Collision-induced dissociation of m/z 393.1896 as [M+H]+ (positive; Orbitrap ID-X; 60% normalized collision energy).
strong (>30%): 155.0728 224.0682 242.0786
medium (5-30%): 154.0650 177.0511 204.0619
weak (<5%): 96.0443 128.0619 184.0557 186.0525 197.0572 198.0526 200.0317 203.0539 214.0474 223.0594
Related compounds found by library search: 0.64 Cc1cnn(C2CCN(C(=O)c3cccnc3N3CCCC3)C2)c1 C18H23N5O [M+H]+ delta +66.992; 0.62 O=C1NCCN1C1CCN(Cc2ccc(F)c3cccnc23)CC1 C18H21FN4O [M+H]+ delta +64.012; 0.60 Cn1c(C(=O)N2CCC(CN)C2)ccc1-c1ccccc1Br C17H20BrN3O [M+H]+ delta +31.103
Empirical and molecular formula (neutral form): C20H23F3N4O
What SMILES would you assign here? O=C(c1ccc(C(F)(F)F)cc1N1CCCC1)N1CCC(c2cn[nH]c2)CC1
